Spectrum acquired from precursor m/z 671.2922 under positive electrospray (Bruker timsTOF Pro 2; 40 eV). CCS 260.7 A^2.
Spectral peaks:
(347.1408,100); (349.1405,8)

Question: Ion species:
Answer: [2M+Na]+
Question: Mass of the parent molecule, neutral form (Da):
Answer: 324.1508
Question: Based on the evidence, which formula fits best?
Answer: C16H24N2O3S
